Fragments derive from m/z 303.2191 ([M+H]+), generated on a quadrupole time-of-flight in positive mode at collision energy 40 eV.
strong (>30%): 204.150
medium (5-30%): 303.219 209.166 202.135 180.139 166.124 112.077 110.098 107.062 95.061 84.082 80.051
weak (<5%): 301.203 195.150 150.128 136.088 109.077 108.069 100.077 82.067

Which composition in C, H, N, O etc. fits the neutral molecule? C17H26N4O. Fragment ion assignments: 204.150 C12H18N3+, 180.139 C11H18NO+, 166.124 C10H16NO+, 112.077 C6H10NO+, 110.098 C7H12N+, 107.062 C6H7N2+, 95.061 C5H7N2+, 84.082 C5H10N+. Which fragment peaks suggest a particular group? 84.082 = tetrahydropyridinium (piperidine type). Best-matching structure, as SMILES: Nc1cc(CN2CCC(CN3CCCCC3=O)CC2)ccn1.
